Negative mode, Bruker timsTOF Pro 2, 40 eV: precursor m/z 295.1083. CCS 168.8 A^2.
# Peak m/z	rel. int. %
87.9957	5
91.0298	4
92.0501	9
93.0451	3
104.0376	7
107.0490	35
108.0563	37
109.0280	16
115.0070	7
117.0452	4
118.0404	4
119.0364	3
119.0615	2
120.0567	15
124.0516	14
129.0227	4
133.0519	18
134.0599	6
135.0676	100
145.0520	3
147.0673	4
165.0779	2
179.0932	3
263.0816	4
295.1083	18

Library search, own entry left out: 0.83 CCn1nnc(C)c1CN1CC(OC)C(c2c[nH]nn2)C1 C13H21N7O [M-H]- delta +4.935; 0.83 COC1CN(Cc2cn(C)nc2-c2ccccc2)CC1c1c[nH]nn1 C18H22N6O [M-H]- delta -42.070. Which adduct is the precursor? [M-H]-. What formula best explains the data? C12H17ClN6O. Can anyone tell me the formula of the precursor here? C12H16ClN6O-. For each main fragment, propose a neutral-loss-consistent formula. 135.0676 C6H7N4-; 133.0519 C6H5N4-; 124.0516 C5H6N3O-; 120.0567 C6H6N3-; 108.0563 C5H6N3-. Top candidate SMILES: COC1CN(Cc2c(Cl)cnn2C)CC1c1c[nH]nn1. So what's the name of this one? 4-[(3S,4S)-1-[(4-chloro-1-methyl-1H-pyrazol-5-yl)methyl]-4-methoxypyrrolidin-3-yl]-1H-1,2,3-triazole.
